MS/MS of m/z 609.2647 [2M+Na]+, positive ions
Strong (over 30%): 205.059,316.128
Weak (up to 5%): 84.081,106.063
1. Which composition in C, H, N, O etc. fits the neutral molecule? C14H19N3O4
2. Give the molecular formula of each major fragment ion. 316.128 C14H19N3NaO4+; 106.063 C5H9NNa+
3. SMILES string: N1(C(=O)CCc2nc(C3CC3)no2)CCCCC1C(=O)O
4. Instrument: Bruker timsTOF Pro 2
5. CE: 60 eV
6. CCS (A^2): 229.8
